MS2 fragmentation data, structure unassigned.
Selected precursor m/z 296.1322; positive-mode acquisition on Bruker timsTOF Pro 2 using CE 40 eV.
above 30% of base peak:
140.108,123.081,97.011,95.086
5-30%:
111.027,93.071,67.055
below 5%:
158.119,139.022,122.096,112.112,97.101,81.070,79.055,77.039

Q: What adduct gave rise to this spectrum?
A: [M+H]+
Q: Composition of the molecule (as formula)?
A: C15H21NO3S
Q: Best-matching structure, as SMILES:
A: O=C(CCc1ccsc1)NC1CCCCCC1C(=O)O
